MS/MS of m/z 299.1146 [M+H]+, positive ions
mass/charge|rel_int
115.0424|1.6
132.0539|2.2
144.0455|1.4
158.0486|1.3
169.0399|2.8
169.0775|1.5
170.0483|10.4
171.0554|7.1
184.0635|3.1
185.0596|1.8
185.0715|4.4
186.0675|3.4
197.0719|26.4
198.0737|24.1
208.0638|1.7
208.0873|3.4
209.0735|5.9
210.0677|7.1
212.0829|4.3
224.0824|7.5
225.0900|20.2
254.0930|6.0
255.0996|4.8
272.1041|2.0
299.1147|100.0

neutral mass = 298.1066
candidate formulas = C15H14N4O3 (+2.5 ppm), C15H22O2S2 (+4.0 ppm), C9H15N8O2P (+5.9 ppm), C10H20F2N4S2 (-8.1 ppm); 38 CHNOPSFCl formulas within 10 ppm
formula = C15H14N4O3
fragments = 255.0996 C14H13N3O2+; 254.0930 C14H12N3O2+; 224.0824 C13H10N3O+; 210.0677 C12H8N3O+; 209.0735 C13H9N2O+; 197.0719 C12H9N2O+; 171.0554 C10H7N2O+; 170.0483 C10H6N2O+
smiles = NC(=O)C1COCCN1c1ncnc2c1oc1ccccc12
instrument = Bruker timsTOF Pro 2
collision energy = 20/40/60 eV combined
ccs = 165.8
